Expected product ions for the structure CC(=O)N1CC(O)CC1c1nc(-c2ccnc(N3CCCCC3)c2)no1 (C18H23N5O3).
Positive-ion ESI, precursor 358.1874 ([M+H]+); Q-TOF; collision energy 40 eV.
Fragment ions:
68.0499 34 C4H6N+
86.0602 35 C4H8NO+
112.0398 20 C5H6NO2+
129.0664 229
132.0561 114 C7H6N3+
186.1029 81
188.1188 999
231.1242 59 C12H15N4O+
358.1881 153 C18H24N5O3+
